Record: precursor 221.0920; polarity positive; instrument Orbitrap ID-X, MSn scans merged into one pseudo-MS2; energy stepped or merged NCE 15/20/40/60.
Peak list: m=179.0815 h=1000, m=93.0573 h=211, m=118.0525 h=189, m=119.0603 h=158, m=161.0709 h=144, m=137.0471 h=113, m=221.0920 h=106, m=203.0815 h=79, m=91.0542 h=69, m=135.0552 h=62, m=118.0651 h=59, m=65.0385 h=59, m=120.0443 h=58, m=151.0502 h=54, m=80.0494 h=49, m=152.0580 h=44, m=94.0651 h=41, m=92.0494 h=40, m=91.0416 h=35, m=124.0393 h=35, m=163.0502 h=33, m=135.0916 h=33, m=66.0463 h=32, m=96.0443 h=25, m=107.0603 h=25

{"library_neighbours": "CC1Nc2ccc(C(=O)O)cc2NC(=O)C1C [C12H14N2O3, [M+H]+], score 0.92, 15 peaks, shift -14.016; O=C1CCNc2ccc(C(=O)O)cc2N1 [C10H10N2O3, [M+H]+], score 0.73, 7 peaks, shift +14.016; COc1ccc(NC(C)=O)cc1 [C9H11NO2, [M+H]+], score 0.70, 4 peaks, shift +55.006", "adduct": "[M+H]+", "neutral_mass": "220.0848", "candidate_formulas": "C11H12N2O3 (-0.3 ppm), C9H14F2N2S (+0.7 ppm), C6H13ClN6O (+3.6 ppm)", "formula": "C11H12N2O3", "precursor_ion": "C11H13N2O3+", "fragments": "203.0815 C11H11N2O2+; 179.0815 C9H11N2O2+; 161.0709 C9H9N2O+; 137.0471 C7H7NO2+; 135.0552 C7H7N2O+; 119.0603 C7H7N2+; 118.0525 C7H6N2+; 93.0573 C6H7N+", "neutral_losses": "H2O (water) to 203.0815", "smiles": "CC1CC(=O)Nc2cc(C(=O)O)ccc2N1"}
